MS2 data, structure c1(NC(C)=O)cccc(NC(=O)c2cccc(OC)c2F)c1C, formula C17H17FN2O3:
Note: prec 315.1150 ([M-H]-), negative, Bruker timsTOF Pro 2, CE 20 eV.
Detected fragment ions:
315.115 999 C17H16FN2O3-
189.067 979 C10H9N2O2-
125.040 143 C7H6FO-
147.057 72 C8H7N2O-
CCS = 178.8
